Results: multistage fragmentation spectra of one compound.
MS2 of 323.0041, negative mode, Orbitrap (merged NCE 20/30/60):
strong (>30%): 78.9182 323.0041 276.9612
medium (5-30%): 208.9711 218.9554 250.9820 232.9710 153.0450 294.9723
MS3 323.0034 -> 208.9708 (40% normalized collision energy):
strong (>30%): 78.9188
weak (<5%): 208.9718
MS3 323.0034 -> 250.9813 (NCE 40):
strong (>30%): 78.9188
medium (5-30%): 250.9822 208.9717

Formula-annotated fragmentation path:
C13H12BrN2O3- -(C5H6O3)-> C8H6BrN2-
C13H12BrN2O3- -(C3H4O2)-> C10H8BrN2O-
Which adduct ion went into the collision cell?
[M-H]-
Q: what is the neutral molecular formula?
C13H13BrN2O3
Tentative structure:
CCOC(=O)c1[nH]c2ccc(Br)cc2c1NC(C)=O
Best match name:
ethyl 3-(acetylamino)-5-bromo-1H-indole-2-carboxylate
